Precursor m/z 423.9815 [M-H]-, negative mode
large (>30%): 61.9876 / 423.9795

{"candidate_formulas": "C18H13Cl2NO5S (-0.9 ppm), C12H14Cl2N5O4PS (+1.6 ppm), C18H6ClFN5O3P (+1.6 ppm), C19H5ClF5NO3 (+2.3 ppm), C12H8FNO15 (+2.3 ppm); 128 CHNOPSFCl formulas within 5 ppm", "formula": "C18H13Cl2NO5S", "rdbe": "12", "smiles": "Cn1c(=O)c(C(=O)c2ccc(S(C)(=O)=O)c(Cl)c2Cl)c(O)c2ccccc21", "name": "3-[2,3-dichloro-4-(methylsulfonyl)benzoyl]-4-hydroxy-1-methyl-2(1H)-quinolinone", "instrument": "Orbitrap ID-X", "collision_energy": "NCE 15"}
